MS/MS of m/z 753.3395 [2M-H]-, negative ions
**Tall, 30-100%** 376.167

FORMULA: C22H23N3O3
FRAGMENTS: 376.167 C22H22N3O3-
INSTRUMENT: Bruker timsTOF Pro 2
COLLISION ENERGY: 20 eV
CCS: 274.2
